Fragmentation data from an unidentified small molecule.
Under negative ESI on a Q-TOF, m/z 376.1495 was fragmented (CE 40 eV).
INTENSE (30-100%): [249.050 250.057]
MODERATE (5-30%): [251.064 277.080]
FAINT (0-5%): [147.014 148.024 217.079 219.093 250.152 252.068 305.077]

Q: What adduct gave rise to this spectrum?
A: [M-H]-
Q: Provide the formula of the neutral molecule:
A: C22H23N3OS
Q: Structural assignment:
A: N1(C(=O)C(C)Sc2nc(-c3ccccc3)c(-c3ccccc3)[nH]2)CCCC1
